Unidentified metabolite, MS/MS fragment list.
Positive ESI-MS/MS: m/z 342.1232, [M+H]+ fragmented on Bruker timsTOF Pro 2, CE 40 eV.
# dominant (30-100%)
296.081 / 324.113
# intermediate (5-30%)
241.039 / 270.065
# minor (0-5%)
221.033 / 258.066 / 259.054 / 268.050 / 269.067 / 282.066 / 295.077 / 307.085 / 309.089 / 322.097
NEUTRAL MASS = 341.1151
PRECURSOR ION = C16H16F4N3O+
FRAGMENTS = 324.113 C16H14F4N3+; 296.081 C14H10F4N3+; 270.065 C12H8F4N3+
NEUTRAL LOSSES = H2O (water) to 324.113
FORMULA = C16H15F4N3O
RDBE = 9
GROUPS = alcohol, aniline nitrogen, benzene ring, piperidine, pyrimidine, trifluoromethyl, aryl fluoride
SMILES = OC1CCCN(c2ncc(-c3ccc(F)c(C(F)(F)F)c3)cn2)C1
